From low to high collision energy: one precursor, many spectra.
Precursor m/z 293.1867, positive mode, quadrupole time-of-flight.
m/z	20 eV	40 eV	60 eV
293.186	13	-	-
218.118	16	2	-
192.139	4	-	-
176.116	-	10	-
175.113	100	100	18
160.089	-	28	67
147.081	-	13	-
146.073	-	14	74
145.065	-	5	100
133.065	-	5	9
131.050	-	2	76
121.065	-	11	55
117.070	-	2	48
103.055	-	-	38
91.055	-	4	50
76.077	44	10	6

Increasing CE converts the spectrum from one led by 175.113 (C12H15O+) to one led by 145.065 (C10H9O+).
Adduct	[M+H]+
Fragments	218.118 C13H16NO2+; 175.113 C12H15O+; 160.089 C11H12O+; 147.081 C10H11O+; 146.073 C10H10O+; 145.065 C10H9O+; 131.050 C9H7O+; 121.065 C8H9O+
Formula	C16H24N2O3
Smiles	COc1ccc2c(c1)CCCC2CNC(=O)NC(C)CO
